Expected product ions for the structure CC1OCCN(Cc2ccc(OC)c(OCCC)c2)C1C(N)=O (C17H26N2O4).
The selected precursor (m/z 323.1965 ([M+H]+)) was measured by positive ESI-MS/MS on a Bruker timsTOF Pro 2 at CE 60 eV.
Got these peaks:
large (above 30% of base peak): 137.0604 [C8H9O2+],122.0368 [C7H6O2+],94.0423 [C6H6O+]
small (below 5%): 179.1064 [C11H15O2+],109.0653 [C7H9O+],91.0552 [C7H7+],79.0556 [C6H7+],77.0395 [C6H5+]
CCS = 181.7
